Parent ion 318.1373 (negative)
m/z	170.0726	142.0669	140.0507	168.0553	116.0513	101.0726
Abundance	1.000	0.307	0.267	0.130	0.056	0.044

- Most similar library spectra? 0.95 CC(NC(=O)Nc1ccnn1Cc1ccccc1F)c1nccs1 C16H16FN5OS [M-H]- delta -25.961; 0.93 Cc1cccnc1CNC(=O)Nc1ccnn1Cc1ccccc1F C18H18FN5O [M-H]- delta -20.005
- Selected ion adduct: [M-H]-
- What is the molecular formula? C15H18FN5O2
- What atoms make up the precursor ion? C15H17FN5O2-
- Fragment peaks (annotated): 170.0726 C10H8N3-; 168.0553 C10H6N3-; 140.0507 C10H6N-; 101.0726 C4H9N2O-
- Hydrogen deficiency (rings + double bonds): 9
- Annotation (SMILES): c1(F)ccccc1Cn1nccc1NC(=O)NCCNC(C)=O
- Which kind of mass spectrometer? Bruker timsTOF Pro 2
- CE: 40 eV
- Collision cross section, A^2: 177.8
